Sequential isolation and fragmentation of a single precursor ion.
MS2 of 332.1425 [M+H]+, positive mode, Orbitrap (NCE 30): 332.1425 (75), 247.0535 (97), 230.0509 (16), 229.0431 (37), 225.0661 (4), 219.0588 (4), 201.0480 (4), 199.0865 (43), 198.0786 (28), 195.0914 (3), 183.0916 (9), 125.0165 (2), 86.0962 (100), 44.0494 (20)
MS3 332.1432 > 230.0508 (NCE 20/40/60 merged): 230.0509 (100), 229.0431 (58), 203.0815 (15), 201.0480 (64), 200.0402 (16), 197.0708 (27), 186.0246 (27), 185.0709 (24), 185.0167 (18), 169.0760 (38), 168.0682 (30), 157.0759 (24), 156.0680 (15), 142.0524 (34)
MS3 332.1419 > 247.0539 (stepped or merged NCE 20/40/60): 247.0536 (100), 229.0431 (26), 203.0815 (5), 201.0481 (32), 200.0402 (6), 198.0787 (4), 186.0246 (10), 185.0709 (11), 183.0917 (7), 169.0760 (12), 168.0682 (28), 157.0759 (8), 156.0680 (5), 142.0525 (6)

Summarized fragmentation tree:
C17H22N3O2S+ -(C5H12NO)-> C12H10N2OS+
C17H22N3O2S+ -(C5H11N)-> C12H11N2O2S+
Neutral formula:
C17H21N3O2S
Which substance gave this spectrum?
2-BUTYL-4-(4-METHYLPHENYL)-3,4-DIHYDRO-2H-PYRIDO[2,3-E][1,2,4]THIADIAZINE 1,1-DIOXIDE
Give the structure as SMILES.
CCCCN1CN(c2ccc(C)cc2)c2ncccc2S1(=O)=O
